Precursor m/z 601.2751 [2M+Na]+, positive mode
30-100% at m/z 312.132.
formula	C15H19N3O3
precursor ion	C30H38N6NaO6+
fragments	312.132 C15H19N3NaO3+
instrument	Bruker timsTOF Pro 2
collision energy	20 eV
ccs	226.8
